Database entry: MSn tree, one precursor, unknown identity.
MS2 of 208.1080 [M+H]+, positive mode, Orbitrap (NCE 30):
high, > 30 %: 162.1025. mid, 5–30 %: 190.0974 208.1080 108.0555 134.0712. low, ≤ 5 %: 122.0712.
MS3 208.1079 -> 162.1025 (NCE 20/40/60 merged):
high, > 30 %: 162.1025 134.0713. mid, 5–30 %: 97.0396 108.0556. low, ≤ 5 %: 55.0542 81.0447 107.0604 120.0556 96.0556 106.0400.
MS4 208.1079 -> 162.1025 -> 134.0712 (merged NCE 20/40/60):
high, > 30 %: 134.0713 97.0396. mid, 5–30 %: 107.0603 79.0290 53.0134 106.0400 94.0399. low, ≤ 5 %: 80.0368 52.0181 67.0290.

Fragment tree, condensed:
C10H14N3O2+ -(CH2O2)-> C9H12N3+ -(C2H4)-> C7H8N3+
FORMULA	C10H13N3O2
SMILES	O=C(O)C1CCCN(c2ncccn2)C1
